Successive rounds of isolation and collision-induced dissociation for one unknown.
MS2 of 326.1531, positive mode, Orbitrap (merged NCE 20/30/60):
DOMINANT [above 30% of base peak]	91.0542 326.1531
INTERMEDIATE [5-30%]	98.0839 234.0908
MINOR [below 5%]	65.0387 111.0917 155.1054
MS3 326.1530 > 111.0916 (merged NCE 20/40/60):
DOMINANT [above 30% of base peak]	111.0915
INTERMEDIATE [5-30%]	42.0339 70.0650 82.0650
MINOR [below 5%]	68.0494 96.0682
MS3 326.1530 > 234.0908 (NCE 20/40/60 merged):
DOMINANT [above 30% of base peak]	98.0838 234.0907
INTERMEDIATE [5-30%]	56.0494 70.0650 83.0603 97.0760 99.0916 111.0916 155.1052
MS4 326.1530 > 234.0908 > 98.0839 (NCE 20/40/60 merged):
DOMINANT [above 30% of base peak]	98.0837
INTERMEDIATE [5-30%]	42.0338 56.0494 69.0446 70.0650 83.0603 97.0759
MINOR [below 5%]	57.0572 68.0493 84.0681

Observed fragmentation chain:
C15H24N3O3S+ -(C9H13NO3S)-> C6H11N2+
C15H24N3O3S+ -(C7H8)-> C8H16N3O3S+ -(C3H6NO3S)-> C5H10N2+
Ionized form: [M+H]+. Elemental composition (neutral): C15H23N3O3S. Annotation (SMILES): CN1CCN(C(=O)CN(Cc2ccccc2)S(C)(=O)=O)CC1.
